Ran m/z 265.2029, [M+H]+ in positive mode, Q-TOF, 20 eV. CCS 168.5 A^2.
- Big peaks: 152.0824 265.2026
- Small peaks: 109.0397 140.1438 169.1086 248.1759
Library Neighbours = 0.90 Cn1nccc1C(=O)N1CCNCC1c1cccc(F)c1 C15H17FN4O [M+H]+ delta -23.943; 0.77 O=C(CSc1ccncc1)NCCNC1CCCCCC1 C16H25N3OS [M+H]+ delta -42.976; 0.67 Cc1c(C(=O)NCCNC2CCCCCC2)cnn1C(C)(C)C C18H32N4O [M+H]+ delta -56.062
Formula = C14H24N4O
Precursor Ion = C14H25N4O+
Smiles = Cn1cc(C(=O)NCCNC2CCCCCC2)cn1
Name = N-[2-(cycloheptylamino)ethyl]-1-methyl-1H-pyrazole-4-carboxamide
